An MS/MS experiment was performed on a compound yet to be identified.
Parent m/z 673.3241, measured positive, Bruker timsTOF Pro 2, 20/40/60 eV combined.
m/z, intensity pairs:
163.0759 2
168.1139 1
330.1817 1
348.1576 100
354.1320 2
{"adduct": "[2M+Na]+", "fragments": "348.1576 C20H23NNaO3+", "formula": "C20H23NO3", "groups": "amide, methoxy, benzene ring", "smiles": "O1CCC(NC(=O)Cc2ccc(OC)cc2)(c2ccccc2)CC1", "name": "2-(4-methoxyphenyl)-N-(4-phenyloxan-4-yl)acetamide"}
